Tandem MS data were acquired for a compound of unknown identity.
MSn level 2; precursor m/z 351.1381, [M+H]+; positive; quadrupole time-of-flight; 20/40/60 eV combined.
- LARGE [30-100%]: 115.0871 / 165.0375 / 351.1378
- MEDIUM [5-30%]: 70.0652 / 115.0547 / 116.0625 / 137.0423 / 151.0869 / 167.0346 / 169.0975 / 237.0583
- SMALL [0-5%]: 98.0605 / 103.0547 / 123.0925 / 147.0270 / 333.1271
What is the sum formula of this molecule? C17H22N2O4S. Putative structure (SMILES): O=C(CCS(=O)(=O)c1ccc2c(c1)CCC2)NC1CCCNC1=O. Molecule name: 3-(2,3-dihydro-1H-indene-5-sulfonyl)-N-(2-oxopiperidin-3-yl)propanamide.
